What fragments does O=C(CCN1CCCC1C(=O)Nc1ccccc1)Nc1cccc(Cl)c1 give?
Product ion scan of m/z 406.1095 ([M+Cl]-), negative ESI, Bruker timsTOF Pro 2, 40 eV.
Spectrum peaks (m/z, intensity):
peakList = [(92.0499, 0.173, "C6H6N-"), (126.0103, 0.078, "C6H5ClN-"), (180.0213, 0.326, "C9H7ClNO-"), (189.1028, 1.000, "C11H13N2O-"), (190.1127, 0.032)]
Collision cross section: 198.2
